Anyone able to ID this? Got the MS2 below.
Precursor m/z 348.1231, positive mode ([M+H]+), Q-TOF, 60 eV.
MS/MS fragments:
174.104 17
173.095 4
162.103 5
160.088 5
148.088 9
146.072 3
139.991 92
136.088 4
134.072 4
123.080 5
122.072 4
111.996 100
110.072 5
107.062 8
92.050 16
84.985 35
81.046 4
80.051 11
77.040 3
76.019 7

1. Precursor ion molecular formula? C16H19ClN5O2+
2. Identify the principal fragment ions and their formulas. 139.991 C6H3ClNO+; 111.996 C5H3ClN+; 80.051 C5H6N+
3. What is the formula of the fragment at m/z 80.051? C5H6N+
4. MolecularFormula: C16H18ClN5O2
5. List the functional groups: amide; pyridine; aryl chloride
6. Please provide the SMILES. O=C(NCC1CCC(c2nc(C3CC3)n[nH]2)O1)c1ccncc1Cl
